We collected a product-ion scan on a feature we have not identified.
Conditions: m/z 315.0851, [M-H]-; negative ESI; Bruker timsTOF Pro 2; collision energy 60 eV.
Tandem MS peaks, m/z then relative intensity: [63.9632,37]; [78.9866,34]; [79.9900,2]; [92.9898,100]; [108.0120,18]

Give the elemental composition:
C13H20N2O3S2
Translate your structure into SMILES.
N(Cc1cc2c(s1)CCCCC2)C(=O)CS(=O)(=O)NC
